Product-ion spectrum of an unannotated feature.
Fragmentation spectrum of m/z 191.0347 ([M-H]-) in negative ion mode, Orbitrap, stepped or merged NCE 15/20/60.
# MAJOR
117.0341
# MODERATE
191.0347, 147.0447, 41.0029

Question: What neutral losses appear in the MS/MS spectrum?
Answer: CO2 (carbon dioxide) to 147.0447
Question: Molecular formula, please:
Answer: C10H8O4
Question: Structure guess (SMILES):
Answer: O=C(O)c1oc2ccccc2c1CO
